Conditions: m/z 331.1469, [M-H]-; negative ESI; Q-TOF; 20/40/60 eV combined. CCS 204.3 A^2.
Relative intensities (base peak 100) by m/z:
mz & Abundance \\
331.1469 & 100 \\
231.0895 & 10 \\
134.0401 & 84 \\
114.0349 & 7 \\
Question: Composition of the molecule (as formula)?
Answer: C18H21FN2O3
Question: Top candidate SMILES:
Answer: O=C(NC1CCOC2(CCOCC2)C1)c1cc2cc(F)ccc2[nH]1
Question: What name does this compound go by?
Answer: N-{1,9-dioxaspiro[5.5]undecan-4-yl}-5-fluoro-1H-indole-2-carboxamide
